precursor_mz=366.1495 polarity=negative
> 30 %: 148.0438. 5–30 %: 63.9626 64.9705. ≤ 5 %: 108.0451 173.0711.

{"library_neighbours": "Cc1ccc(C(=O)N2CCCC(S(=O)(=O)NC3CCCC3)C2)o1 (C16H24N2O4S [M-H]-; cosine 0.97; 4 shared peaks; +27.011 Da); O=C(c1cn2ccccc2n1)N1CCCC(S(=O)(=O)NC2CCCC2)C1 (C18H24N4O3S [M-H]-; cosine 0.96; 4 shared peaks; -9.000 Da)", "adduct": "[M-H]-", "neutral_mass": "367.1566", "candidate_formulas": "C17H25N3O4S (+0.5 ppm), C25H21NO2 (-1.2 ppm), C11H26N7O3PS (+3.4 ppm), C17H22FN3O5 (+6.6 ppm); 71 CHNOPSFCl formulas within 10 ppm", "formula": "C17H25N3O4S", "name": "N-cyclopentyl-1-(6-methoxypyridine-3-carbonyl)piperidine-3-sulfonamide", "smiles": "COc1ccc(C(=O)N2CCCC(S(=O)(=O)NC3CCCC3)C2)cn1", "instrument": "Bruker timsTOF Pro 2", "collision_energy": "40 eV", "ccs": "186.6"}
